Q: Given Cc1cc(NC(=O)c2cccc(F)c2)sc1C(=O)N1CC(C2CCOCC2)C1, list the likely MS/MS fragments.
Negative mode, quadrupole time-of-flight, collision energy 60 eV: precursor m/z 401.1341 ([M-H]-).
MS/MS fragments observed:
82.9960 420
110.0066 794 C5H4NS-
136.0100 391 C6H4N2S-
165.0134 426 C7H5N2OS-
232.0239 999 C12H7FNOS-
233.0317 438 C12H8FNOS-
246.0394 355 C13H9FNOS-
259.0355 313 C13H8FN2OS-
Ion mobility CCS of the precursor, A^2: 207.6
